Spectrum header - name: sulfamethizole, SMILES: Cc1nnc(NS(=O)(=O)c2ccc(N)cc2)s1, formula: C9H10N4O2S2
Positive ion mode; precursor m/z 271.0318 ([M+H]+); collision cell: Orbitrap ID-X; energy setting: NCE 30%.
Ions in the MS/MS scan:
above 30% of base peak: 92.0492 108.0442 156.0114
5-30%: 110.0598 116.0275
below 5%: 68.0492
